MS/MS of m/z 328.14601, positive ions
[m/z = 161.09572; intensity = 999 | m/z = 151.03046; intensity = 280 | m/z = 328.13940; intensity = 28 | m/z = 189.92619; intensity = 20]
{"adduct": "[M+H-H2O]+", "neutral_mass": "345.1496", "candidate_formulas": "C10H22ClF2N7O2 (+0.4 ppm), C20H24ClNO2 (-0.7 ppm), C15H24ClF4NO (+3.0 ppm), C17H25ClFNO3 (-4.1 ppm); 27 CHNOPSFCl formulas within 5 ppm", "formula": "C20H24ClNO2", "fragments": "161.09572 C11H13O+; 151.03046 C9H8Cl+", "smiles": "CC(C)(C)c1ccc(C(=O)NCCC(O)c2cccc(Cl)c2)cc1", "instrument": "Orbitrap ID-X", "collision_energy": "NCE 30%"}
